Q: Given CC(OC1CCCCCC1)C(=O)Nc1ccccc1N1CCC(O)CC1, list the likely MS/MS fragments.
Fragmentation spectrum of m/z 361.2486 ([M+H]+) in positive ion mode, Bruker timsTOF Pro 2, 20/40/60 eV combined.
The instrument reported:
<MZ>119.061 121.077 133.077 147.093 173.108 175.124 193.134 203.119 229.135 247.146 265.156 361.250</MZ>
<int>4 5 5 5 5 11 7 3 8 8 32 100</int>
<ion>"C7H7N2+" "C7H9N2+" "C8H9N2+" "C9H11N2+" "C11H13N2+" "C11H15N2+" "C11H17N2O+" "C12H15N2O+" "C14H17N2O+" "C14H19N2O2+" "C14H21N2O3+" "C21H33N2O3+"</ion>
